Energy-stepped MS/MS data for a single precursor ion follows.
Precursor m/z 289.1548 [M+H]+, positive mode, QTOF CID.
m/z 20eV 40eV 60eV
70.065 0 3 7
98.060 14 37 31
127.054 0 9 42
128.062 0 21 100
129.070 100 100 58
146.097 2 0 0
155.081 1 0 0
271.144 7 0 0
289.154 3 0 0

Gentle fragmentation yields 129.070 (C10H9+) as the main ion, while stronger fragmentation makes 128.062 (C10H8+) the main ion.
Give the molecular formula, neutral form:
C16H20N2O3
Identify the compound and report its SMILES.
CN1C(=O)CCC1C(=O)NCC1(O)Cc2ccccc2C1
